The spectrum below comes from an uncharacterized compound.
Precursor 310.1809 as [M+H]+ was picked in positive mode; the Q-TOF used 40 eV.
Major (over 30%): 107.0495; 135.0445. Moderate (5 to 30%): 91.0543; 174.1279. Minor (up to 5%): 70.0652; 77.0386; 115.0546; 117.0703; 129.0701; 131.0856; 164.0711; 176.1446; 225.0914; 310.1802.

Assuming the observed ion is [M+H]+, M is 310.1809 - 1.0073 = 309.1736 Da.
Against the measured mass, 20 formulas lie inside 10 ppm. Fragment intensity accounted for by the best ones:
C13H23N7S +0.2 ppm, 20%
C17H24FNO3 -1.3 ppm, 99%
C20H23NO2 +2.4 ppm, 99%
C13H20FN7O +7.4 ppm, 42%
C17H27NO2S -8.5 ppm, 98%
Candidate C20H23NO2 preferred (+2.4 ppm, RDBE 10); candidates such as C17H24FNO3 achieve the same coverage only with more heteroatom kinds.
Annotated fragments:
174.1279 C12H16N+, loss of C8H8O2
135.0445 C8H7O2+, loss of C12H17N
131.0856 C10H11+, loss of C10H13NO2
117.0703 C9H9+, loss of C11H15NO2
107.0495 C7H7O+, loss of C13H17NO
91.0543 C7H7+, loss of C13H17NO2; benzyl/tropylium
Pretty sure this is O=C(O)c1ccc(CN2CCCC2CCc2ccccc2)cc1 - formula checks out as C20H23NO2.
